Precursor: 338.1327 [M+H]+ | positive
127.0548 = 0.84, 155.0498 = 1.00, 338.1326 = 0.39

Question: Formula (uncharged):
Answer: C19H19N3OS
Question: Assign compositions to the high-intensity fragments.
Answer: 155.0498 C11H7O+; 127.0548 C10H7+
Question: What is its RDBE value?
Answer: 12
Question: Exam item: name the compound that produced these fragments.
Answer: 1-(naphthalene-1-carbonyl)-4-(1,3-thiazol-2-yl)-1,4-diazepane
Question: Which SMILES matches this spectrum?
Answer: O=C(c1cccc2ccccc12)N1CCCN(c2nccs2)CC1
Question: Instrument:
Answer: Bruker timsTOF Pro 2
Question: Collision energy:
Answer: stepped 20/40/60 eV
Question: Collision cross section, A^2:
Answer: 172.7
